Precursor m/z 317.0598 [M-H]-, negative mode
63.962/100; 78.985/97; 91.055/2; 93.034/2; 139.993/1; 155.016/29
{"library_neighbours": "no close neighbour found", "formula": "C15H14N2O4S", "precursor_ion": "C15H13N2O4S-", "fragments": "78.985 CH3O2S-; 63.962 O2S-", "rdbe": "10", "name": "N-(3-cyano-4,5-dimethyl-2-furyl)-2-(phenylsulfonyl)acetamide", "smiles": "Cc1oc(NC(=O)CS(=O)(=O)c2ccccc2)c(C#N)c1C", "instrument": "Orbitrap ID-X", "collision_energy": "60% (normalized)"}
